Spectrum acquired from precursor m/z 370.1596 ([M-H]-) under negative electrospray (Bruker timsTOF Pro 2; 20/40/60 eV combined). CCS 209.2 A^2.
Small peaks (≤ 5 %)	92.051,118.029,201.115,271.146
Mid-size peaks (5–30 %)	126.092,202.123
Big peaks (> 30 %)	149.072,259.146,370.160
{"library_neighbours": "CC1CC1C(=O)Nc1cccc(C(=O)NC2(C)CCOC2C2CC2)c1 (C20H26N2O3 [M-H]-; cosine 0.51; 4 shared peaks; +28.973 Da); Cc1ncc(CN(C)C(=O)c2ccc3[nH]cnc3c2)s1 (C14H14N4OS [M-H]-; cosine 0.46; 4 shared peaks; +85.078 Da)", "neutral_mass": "371.1667", "formula": "C20H25N3O2S", "precursor_ion": "C20H24N3O2S-", "fragments": "259.146 C15H19N2O2-; 202.123 C13H16NO-; 149.072 C8H9N2O-", "smiles": "c1(CN(C)C(=O)c2cccc(NC(=O)C3CCCCC3)c2)cnc(C)s1"}
